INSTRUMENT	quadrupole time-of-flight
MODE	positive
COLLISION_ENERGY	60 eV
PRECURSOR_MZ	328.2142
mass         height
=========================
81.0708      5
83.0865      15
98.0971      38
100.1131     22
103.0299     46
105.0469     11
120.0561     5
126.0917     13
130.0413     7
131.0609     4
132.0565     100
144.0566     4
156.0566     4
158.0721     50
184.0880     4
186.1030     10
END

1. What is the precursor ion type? [M+H]+
2. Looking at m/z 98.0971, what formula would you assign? C6H12N+
3. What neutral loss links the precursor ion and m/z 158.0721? C9H18N2O
4. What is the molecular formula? C18H25N5O
5. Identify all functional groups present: aniline nitrogen, nitrile, urea, pyridine, piperidine
6. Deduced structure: N#Cc1ccc(N2CCC(NC(=O)N3CCCCCC3)CC2)nc1
